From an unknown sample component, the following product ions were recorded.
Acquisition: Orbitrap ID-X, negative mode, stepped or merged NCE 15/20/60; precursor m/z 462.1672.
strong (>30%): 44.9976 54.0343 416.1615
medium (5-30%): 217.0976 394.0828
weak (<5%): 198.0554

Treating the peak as [M+HCOO]- leaves a neutral of 462.1672 - 44.9982 = 417.1690 Da.
A 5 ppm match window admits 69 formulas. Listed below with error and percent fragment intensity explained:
C24H23N3O4 +0.3 ppm, 97%
C17H20F5N7 -2.5 ppm, 97%
C25H19N7 -2.9 ppm, 97%
Coverage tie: C24H23N3O4 and C25H19N7. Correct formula C24H23N3O4, mass error +0.3 ppm, RDBE 15.
How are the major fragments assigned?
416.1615 C24H22N3O4-, loss of formic acid from the adduct (CH2O2)
217.0976 C12H13N2O2-, loss of C13H11NO4
198.0554 C12H8NO2-, loss of C13H16N2O4
Hence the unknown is COc1ccc(OC)c(-c2cc(C(=O)NCc3ccc(-c4ccoc4)cc3)n(C)n2)c1, corresponding to C24H23N3O4.
